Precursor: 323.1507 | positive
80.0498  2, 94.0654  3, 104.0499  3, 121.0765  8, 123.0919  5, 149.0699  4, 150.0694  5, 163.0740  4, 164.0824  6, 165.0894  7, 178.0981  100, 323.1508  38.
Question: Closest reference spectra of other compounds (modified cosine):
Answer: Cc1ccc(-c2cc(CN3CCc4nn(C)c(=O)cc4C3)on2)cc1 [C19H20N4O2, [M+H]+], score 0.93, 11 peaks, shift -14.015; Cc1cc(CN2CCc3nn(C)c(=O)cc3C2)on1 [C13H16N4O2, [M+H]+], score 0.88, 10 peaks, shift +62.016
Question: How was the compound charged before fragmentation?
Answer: [M+H]+
Question: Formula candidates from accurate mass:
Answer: C18H18N4O2 (+1.4 ppm), C13H21F3N4S (-1.5 ppm), C12H20F2N4O4 (-5.7 ppm), C11H23N4O5P (+8.7 ppm), C14H14N10 (+9.7 ppm); 41 CHNOPSFCl formulas within 10 ppm
Question: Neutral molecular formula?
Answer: C18H18N4O2
Question: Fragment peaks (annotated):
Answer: 178.0981 C9H12N3O+, 164.0824 C8H10N3O+, 121.0765 C7H9N2+
Question: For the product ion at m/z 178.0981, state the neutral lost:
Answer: C9H7NO
Question: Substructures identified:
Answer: tertiary amine, benzene ring
Question: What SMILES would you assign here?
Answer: Cn1nc2c(cc1=O)CN(Cc1cc(-c3ccccc3)no1)CC2
Question: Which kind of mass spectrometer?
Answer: Bruker timsTOF Pro 2
Question: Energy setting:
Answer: stepped 20/40/60 eV
Question: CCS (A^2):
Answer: 168.7
